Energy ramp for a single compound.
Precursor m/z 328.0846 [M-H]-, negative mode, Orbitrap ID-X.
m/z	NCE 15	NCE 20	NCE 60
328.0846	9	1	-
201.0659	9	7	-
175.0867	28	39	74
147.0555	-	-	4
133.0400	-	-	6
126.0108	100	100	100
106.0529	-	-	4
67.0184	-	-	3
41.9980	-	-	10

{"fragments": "41.9980 CNO-", "formula": "C17H16ClN3O2", "smiles": "O=C(Nc1ccc(Cl)cc1)Nc1ccc(N2CCCC2=O)cc1", "name": "1-(4-chlorophenyl)-3-[4-(2-oxopyrrolidin-1-yl)phenyl]urea"}
